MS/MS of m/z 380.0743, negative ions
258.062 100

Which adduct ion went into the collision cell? [M+Cl]-
Possible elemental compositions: C15H20FNO5S (+0.8 ppm), C16H21F2NOS2 (+4.7 ppm), C15H21ClFN3OS (-8.4 ppm), C16H19N5S2 (-9.5 ppm); 71 CHNOPSFCl formulas within 10 ppm
Formula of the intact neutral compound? C15H20FNO5S
Formula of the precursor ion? C15H20ClFNO5S-
Major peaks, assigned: 258.062 C11H13FNO3S-
Enter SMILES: CN(C1CCC1)S(=O)(=O)c1ccc(OCCCC(=O)O)c(F)c1
Title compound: 4-{4-[cyclobutyl(methyl)sulfamoyl]-2-fluorophenoxy}butanoic acid
MS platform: Bruker timsTOF Pro 2
Which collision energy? 20 eV
CCS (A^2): 179.4
